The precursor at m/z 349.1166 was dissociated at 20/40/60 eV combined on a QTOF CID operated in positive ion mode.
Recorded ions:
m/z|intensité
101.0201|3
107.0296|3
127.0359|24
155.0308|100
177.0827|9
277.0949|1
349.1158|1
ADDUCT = [M+H]+
NEUTRAL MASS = 348.1086
PRECURSOR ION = C18H16F3N2O2+
FRAGMENTS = 177.0827 C10H10FN2+; 155.0308 C8H5F2O+; 127.0359 C7H5F2+
FORMULA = C18H15F3N2O2
RDBE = 11
GROUPS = amide; lactam; benzene ring; aryl fluoride
SMILES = Cc1cc(C(=O)N2CCC(=O)N(C)c3cc(F)ccc32)c(F)cc1F
NAME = 5-(2,4-difluoro-5-methylbenzoyl)-8-fluoro-1-methyl-2,3,4,5-tetrahydro-1H-1,5-benzodiazepin-2-one
